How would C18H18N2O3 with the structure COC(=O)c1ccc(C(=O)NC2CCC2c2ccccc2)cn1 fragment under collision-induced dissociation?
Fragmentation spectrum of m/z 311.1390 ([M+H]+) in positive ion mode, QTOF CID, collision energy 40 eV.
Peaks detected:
251.1187, 14 = C16H15N2O+; 236.0951, 21 = C15H12N2O+; 208.0794, 19; 207.0844, 12; 181.0891, 23; 180.0816, 25; 175.0513, 18 = C9H7N2O2+; 147.0563, 100 = C8H7N2O+; 130.0786, 17 = C10H10+; 129.0456, 23 = C8H5N2+; 120.0466, 12 = C7H6NO+; 78.0344, 10 = C5H4N+
Collision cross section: 174.8
